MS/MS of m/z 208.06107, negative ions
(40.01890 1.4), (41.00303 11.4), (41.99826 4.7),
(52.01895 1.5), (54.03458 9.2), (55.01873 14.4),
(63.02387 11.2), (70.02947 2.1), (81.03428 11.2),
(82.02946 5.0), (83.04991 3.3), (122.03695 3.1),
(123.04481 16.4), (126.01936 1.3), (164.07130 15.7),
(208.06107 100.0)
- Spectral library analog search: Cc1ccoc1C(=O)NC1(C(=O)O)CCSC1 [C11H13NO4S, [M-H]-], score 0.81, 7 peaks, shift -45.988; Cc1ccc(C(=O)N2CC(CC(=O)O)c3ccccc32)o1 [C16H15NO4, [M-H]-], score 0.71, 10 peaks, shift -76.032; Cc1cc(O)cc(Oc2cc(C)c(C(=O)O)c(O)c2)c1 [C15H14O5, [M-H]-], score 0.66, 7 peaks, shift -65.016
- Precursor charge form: [M-H]-
- Molecular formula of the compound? C10H11NO4
- What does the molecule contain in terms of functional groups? carboxylic acid, amide, furan
- Best-matching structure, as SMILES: Cc1ccoc1C(=O)NC1(C(=O)O)CC1
- MS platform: Orbitrap ID-X
- Energy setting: NCE 20/30/60 merged
